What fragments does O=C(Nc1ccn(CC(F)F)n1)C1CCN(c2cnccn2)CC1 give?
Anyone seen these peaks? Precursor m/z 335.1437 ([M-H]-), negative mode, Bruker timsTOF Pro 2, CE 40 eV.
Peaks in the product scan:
Masse 94.0415 Int. 1000 = C4H4N3-, Masse 108.0205 Int. 221 = C4H2N3O-, Masse 106.0412 Int. 191 = C5H4N3-, Masse 188.0826 Int. 139 = C10H10N3O-, Masse 146.0545 Int. 112 = C5H6F2N3-, Masse 81.0340 Int. 93 = C5H5O-, Masse 160.0888 Int. 55, Masse 126.0484 Int. 48
CCS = 185.2
